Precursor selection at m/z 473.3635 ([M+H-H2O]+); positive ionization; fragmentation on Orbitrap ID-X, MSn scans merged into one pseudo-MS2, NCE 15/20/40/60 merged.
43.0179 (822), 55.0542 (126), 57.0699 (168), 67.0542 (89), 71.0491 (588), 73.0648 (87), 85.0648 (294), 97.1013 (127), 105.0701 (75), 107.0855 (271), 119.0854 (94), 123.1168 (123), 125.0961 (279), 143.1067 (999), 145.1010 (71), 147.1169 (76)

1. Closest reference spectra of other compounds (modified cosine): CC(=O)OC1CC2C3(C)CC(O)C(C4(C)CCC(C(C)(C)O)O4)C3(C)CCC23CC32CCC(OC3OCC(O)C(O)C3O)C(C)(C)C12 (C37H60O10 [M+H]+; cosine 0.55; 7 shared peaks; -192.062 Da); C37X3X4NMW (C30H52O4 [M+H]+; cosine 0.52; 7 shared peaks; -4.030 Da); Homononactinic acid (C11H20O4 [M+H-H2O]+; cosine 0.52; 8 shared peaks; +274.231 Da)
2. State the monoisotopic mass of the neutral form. 490.3658
3. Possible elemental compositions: C31H54S2 (+0.2 ppm), C27H51FO6 (-0.4 ppm), C30H50O5 (+2.0 ppm), C28H52F2O2S (+2.4 ppm), C25H51ClN4O3 (+3.7 ppm); 21 CHNOPSFCl formulas within 5 ppm
4. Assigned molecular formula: C30H50O5
5. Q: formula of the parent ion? C30H49O4+
6. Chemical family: Prenol lipids / Terpene glycosides
7. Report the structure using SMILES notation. CC(C)(O)C1CCC(C)(C2C(O)CC3(C)C4CC(O)C5C(C)(C)C(O)CCC56CC46CCC23C)O1
8. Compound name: Cycloastragenol
9. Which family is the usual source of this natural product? Fabaceae
